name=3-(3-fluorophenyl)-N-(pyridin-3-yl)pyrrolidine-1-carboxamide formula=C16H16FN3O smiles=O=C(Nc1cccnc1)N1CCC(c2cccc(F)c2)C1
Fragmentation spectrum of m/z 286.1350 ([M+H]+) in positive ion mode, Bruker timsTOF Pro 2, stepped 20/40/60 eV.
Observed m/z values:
78.035  3
121.041  100
166.103  17
286.135  19
